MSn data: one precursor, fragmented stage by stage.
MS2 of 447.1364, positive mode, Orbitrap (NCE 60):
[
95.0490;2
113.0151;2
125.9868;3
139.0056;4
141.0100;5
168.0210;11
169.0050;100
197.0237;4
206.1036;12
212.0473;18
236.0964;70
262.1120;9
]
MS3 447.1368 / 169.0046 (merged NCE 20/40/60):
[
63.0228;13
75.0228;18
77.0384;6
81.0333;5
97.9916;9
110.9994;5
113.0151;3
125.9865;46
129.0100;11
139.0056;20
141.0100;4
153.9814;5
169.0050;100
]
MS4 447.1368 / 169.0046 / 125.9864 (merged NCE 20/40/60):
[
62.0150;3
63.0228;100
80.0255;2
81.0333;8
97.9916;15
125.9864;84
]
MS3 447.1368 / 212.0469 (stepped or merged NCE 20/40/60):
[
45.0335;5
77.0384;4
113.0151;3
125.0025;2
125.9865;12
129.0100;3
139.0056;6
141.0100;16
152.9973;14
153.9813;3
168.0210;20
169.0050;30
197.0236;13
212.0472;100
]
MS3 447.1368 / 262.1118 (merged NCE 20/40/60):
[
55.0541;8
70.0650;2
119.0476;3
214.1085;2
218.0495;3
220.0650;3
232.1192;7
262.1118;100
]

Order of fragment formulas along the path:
C20H24ClN6O2S+, minus C12H18N6S gives C8H6ClO2+, minus C2H3O gives C6H3ClO+
C20H24ClN6O2S+, minus C10H13N5S gives C10H11ClNO2+
C20H24ClN6O2S+, minus C8H8ClNO2 gives C12H16N5S+
Which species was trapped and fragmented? [M+H]+
Which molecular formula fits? C20H23ClN6O2S
Identify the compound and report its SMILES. c1cc(OC)c(C(=O)NCCn2ncc3c(N4CCCC4)nc(SC)nc32)cc1Cl
